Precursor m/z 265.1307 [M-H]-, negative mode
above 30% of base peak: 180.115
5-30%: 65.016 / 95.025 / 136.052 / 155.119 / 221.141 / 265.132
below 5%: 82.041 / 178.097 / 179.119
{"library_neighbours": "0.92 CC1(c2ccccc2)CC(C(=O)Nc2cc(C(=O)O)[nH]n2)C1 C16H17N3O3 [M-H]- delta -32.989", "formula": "C12H18N4O3", "fragments": "221.141 C11H17N4O-; 180.115 C9H14N3O-; 155.119 C8H15N2O-; 136.052 C6H6N3O-; 95.025 C4H3N2O-; 82.041 C3H4N3-; 65.016 C3HN2-", "groups": "carboxylic acid; amide; tertiary amine; pyrrolidine; pyrazole", "smiles": "CCC1C(C(=O)Nc2cc(C(=O)O)[nH]n2)CCN1C", "instrument": "Bruker timsTOF Pro 2", "collision_energy": "20/40/60 eV combined", "ccs": "162.0"}
